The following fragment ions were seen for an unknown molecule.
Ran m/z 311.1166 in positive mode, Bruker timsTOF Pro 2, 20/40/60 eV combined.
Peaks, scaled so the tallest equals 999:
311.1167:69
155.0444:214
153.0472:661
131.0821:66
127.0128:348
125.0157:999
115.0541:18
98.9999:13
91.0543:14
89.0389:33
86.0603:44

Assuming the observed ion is [M+H]+, M is 311.1166 - 1.0073 = 310.1093 Da.
Elemental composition C15H19ClN2O3 (+2.9 ppm, RDBE 7), picked from 46 formulas within 10 ppm.
Explaining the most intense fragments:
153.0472 C9H10Cl+, loss of C6H10N2O3
131.0821 C5H11N2O2+, loss of C10H9ClO
125.0157 C7H6Cl+, loss of C8H14N2O3; chlorobenzyl
86.0603 C4H8NO+, loss of C11H12ClNO2
The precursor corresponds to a C15H19ClN2O3 species with structure CC(C)(C(=O)N1CCOC(C(N)=O)C1)c1ccccc1Cl.
Spatial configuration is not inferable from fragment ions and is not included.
